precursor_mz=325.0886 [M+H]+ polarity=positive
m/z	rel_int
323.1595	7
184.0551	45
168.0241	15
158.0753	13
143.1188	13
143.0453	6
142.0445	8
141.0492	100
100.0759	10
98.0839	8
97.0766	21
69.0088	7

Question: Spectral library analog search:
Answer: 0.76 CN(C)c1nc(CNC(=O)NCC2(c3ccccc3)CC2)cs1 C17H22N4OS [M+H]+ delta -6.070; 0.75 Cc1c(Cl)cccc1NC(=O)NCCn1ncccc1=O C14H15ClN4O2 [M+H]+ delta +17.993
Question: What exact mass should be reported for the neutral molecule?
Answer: 324.0827
Question: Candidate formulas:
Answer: C13H15F3O6 (-2.3 ppm), C12H16N6OS2 (-4.3 ppm), C11H18Cl2F4N2 (+9.3 ppm); 83 CHNOPSFCl formulas within 10 ppm
Question: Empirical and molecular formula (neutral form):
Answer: C12H16N6OS2
Question: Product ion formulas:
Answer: 184.0551 C7H10N3OS+; 168.0241 C6H6N3OS+; 158.0753 C6H12N3S+; 142.0445 C5H8N3S+; 141.0492 C6H9N2S+; 69.0088 C2HN2O+
Question: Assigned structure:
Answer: CN(C)c1nc(CNC(=O)Nc2nnc(C3CC3)s2)cs1
Question: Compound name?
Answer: 1-(5-cyclopropyl-1,3,4-thiadiazol-2-yl)-3-{[2-(dimethylamino)-1,3-thiazol-4-yl]methyl}urea
Question: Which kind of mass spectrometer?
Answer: Bruker timsTOF Pro 2
Question: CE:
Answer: stepped 20/40/60 eV
Question: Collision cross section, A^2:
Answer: 179.1
